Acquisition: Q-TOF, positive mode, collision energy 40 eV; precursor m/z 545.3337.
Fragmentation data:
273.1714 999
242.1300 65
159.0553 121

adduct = [2M+H]+
formula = C15H20N4O
smiles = Cc1cn2ccc(C(=O)N(C)C3(CN)CCC3)cc2n1
